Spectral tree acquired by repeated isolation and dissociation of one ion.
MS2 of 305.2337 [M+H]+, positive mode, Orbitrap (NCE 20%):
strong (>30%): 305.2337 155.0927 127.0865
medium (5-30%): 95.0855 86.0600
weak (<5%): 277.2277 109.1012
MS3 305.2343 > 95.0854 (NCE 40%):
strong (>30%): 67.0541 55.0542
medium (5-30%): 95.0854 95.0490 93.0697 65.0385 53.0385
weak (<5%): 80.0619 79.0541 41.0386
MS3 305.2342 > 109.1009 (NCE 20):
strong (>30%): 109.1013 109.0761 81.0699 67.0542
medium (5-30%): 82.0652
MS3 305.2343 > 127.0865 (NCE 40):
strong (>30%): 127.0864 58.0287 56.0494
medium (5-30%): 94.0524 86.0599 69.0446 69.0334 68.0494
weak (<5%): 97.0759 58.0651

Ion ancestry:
C17H29N4O+ -(C10H18N4O)-> C7H11+
C17H29N4O+ -(C9H16N4O)-> C8H13+
Question: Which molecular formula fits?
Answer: C17H28N4O
Question: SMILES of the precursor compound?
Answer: C1CC(NC2COCC2n2ccnn2)CCC12CCCCC2
